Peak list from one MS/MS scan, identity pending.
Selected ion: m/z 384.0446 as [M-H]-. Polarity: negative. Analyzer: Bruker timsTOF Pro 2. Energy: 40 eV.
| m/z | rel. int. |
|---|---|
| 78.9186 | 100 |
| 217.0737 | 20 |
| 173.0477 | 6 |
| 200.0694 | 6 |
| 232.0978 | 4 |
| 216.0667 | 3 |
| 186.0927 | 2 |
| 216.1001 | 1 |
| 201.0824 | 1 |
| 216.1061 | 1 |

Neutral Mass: 385.0525
Precursor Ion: C16H19BrNO5-
Diagnostic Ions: 78.9186 = bromide
Formula: C16H20BrNO5
Smiles: CCOc1c(Br)cc(C(=O)N2CCCCC2C(=O)O)cc1OC
